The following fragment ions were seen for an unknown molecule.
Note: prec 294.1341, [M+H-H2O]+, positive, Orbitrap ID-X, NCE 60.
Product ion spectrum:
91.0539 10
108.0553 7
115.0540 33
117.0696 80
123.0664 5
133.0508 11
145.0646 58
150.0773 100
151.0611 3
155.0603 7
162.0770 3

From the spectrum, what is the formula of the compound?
C16H17N5O2
Structure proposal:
Cn1cnc2c(NCC3(O)CCOc4ccccc43)ncnc21
